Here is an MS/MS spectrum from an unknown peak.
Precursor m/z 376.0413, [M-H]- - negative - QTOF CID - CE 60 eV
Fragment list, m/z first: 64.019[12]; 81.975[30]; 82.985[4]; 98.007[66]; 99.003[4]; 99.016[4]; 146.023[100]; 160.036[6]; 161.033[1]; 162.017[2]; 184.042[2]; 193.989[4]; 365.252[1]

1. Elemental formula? C14H14F3N3O2S2
2. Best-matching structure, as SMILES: Cc1cnc(C(NS(=O)(=O)c2ccc(C(F)(F)F)nc2)C2CC2)s1
